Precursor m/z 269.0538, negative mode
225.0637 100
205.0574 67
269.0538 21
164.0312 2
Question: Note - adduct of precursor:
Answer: [M-H]-
Question: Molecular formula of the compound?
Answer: C12H9F3N2O2
Question: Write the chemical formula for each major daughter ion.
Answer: 225.0637 C11H8F3N2-; 205.0574 C11H7F2N2-
Question: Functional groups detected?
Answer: carboxylic acid; benzene ring; pyrazole; aryl fluoride
Question: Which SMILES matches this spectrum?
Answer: Cc1nn(-c2cccc(F)c2)c(C(F)F)c1C(=O)O
Question: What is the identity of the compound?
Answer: 5-(difluoromethyl)-1-(3-fluorophenyl)-3-methyl-1H-pyrazole-4-carboxylic acid
Question: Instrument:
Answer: Orbitrap ID-X
Question: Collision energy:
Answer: NCE 15%
